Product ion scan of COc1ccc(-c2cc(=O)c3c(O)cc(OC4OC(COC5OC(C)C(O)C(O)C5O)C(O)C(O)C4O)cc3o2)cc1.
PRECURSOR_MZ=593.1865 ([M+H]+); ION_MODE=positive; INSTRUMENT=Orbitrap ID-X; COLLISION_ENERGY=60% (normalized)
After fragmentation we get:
285.0758 1000; 270.0522 62; 71.0487 25; 242.0571 21
